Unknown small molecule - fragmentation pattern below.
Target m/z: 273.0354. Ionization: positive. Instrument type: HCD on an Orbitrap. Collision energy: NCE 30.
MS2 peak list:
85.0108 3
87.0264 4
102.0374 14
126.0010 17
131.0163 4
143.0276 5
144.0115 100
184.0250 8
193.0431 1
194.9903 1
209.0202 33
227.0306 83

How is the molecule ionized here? [M+H]+. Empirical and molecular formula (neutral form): C10H12N2O3S2. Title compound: 3-(2-Methylthiazole-4-carboxamido)tetrahydrothiophene-3-carboxylic acid. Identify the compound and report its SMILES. Cc1nc(C(=O)NC2(C(=O)O)CCSC2)cs1.
